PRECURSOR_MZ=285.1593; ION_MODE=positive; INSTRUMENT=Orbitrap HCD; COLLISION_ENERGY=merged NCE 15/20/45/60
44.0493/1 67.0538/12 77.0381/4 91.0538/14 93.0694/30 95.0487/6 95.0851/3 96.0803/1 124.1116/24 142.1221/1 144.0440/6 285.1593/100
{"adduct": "[M+H]+", "formula": "C17H20N2O2", "fragments": "124.1116 C8H14N+, 93.0694 C7H9+, 91.0538 C7H7+", "class": "Organoheterocyclic compounds > Indoles and derivatives > Indolecarboxylic acids and derivatives", "groups": "ester, tertiary amine, benzene ring, indole, piperidine, pyrrolidine", "smiles": "CN1C2CCC1CC(OC(=O)c1c[nH]c3ccccc13)C2", "name": "tropisetron"}
